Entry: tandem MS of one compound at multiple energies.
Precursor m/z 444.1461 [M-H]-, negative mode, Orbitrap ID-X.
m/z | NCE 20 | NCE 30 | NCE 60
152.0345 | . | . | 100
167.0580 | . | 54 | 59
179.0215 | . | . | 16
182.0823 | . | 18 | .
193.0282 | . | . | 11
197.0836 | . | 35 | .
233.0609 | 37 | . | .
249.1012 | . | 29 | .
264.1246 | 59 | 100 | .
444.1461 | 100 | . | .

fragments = 264.1246 C14H18NO4-; 197.0836 C11H9N4-; 193.0282 C8H6ClN4-; 182.0823 C9H12NO3-
formula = C21H24ClN5O4
name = 1-{6-CHLORO-[1,2,4]TRIAZOLO[4,3-A]PYRIDIN-3-YL}-N-(3,4,5-TRIMETHOXYPHENYL)PIPERIDINE-3-CARBOXAMIDE
smiles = COc1cc(NC(=O)C2CCCN(c3nnc4ccc(Cl)cn34)C2)cc(OC)c1OC
